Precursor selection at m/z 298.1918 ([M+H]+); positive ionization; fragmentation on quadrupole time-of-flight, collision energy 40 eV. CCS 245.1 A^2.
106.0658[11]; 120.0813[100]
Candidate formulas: C18H23N3O (+1.4 ppm), C8H24FN9S (-4.8 ppm), C17H28ClNO (-4.8 ppm), C13H29FNO3P (-8.0 ppm); 16 CHNOPSFCl formulas within 10 ppm
Based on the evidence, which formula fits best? C18H23N3O
Main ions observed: 120.0813 C8H10N+, 106.0658 C7H8N+
How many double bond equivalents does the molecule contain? 9
Compound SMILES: Cc1cc(CN(C)C)ccc1NC(=O)CCc1ccncc1
